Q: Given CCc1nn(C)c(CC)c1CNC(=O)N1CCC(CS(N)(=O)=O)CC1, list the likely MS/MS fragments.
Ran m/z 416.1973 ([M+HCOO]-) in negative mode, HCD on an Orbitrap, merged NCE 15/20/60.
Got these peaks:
44.998 : 36 / 61.970 : 72 NOS- / 63.962 : 20 O2S- / 78.973 : 125 HNO2S- / 79.981 : 616 H2NO2S- / 177.070 : 1000 C6H13N2O2S-
370.191 : 700 C16H28N5O3S-
